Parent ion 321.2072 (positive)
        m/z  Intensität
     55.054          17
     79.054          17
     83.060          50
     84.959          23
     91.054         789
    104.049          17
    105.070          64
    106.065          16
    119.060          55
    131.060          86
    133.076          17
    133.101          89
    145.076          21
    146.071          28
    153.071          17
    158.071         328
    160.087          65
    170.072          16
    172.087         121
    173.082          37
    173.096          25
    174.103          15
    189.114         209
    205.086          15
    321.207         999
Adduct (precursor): [M+H]+
Neutral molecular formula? C20H24N4
Any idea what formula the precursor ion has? C20H25N4+
Fragmentation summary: 189.114 C10H13N4+; 172.087 C10H10N3+; 158.071 C9H8N3+; 133.101 C10H13+; 91.054 C7H7+
Class-specific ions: 91.054 = benzyl/tropylium
Tentative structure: Cc1nccn1-c1ncccc1CNC(c1ccccc1)C(C)C
MS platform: Orbitrap ID-X
Which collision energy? merged NCE 20/45/60
